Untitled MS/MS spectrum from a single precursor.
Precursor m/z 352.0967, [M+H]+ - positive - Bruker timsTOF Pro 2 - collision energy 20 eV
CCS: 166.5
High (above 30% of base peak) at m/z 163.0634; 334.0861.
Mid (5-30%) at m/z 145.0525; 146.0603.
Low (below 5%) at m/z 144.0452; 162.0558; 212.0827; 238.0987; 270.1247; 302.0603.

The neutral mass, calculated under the [M+H]+ assumption, is 352.0967 - 1.0073 = 351.0894 Da.
Only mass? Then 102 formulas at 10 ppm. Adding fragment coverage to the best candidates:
C15H17N3O5S +1.5 ppm, 100%
C12H18FN3O6S -1.7 ppm, 100%
C7H17Cl2F2N9O -2.0 ppm, 100%
Rather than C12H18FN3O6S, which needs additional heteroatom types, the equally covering C15H17N3O5S is selected (+1.5 ppm, RDBE 9).
Explained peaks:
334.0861 C15H16N3O4S+, loss of water (H2O)
302.0603 C14H12N3O3S+, loss of CH6O2
163.0634 C9H9NO2+, loss of C6H9N2O3S
162.0558 C9H8NO2+, loss of C6H10N2O3S
146.0603 C9H8NO+, loss of C6H10N2O4S
145.0525 C9H7NO+, loss of C6H11N2O4S
Cleaved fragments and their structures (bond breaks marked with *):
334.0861 *C(=O)c1cccc2c1N(S(=O)(=O)c1cnn(CCOC)c1)CC2
302.0603 *CCn1cc(S(=O)(=O)N2CCc3cccc(C(*)=O)c32)cn1
163.0634 *N1CCc2cccc(C(=O)O)c21
162.0558 *N1CCc2cccc(C(=O)O)c21
Output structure COCCn1cc(S(=O)(=O)N2CCc3cccc(C(=O)O)c32)cn1, formula C15H17N3O5S.
